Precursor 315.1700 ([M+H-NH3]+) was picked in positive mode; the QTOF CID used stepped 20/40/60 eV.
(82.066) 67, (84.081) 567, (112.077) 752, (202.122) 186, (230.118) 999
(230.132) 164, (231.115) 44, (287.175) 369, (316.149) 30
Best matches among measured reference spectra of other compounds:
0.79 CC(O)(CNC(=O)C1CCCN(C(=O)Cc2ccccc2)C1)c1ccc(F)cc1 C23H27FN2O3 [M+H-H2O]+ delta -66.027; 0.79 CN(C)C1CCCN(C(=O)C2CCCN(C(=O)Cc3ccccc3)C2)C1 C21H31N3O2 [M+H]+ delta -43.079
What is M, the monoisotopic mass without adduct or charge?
331.1896
Formula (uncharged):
C18H25N3O3
Which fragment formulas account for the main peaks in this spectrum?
287.175 C17H23N2O2+, 231.115 C13H15N2O2+, 230.118 C14H16NO2+, 202.122 C13H16NO+, 112.077 C6H10NO+, 84.081 C5H10N+, 82.066 C5H8N+
Which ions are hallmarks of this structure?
84.081 = tetrahydropyridinium (piperidine type)
Double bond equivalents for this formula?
8
Predicted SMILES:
CC(C)(NC(=O)C1CCCN(C(=O)Cc2ccccc2)C1)C(N)=O
